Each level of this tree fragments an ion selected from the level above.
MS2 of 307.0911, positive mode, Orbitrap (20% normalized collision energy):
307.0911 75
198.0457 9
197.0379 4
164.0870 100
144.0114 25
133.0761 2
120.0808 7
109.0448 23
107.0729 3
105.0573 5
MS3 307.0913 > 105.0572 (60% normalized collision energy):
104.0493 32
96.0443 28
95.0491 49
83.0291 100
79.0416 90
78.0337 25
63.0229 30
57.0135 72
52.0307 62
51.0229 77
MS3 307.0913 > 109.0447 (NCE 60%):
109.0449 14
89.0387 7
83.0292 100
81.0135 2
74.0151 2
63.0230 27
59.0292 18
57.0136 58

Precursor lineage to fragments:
C15H16FN2O2S+ -(C8H9FNO2S)-> C7H7N+
C15H16FN2O2S+ -(C8H10N2O2S)-> C7H6F+
Ion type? [M+H]+
Formula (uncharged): C15H15FN2O2S
Proposed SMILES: O=S(=O)(c1cccnc1)N(Cc1ccc(F)cc1)C1CC1
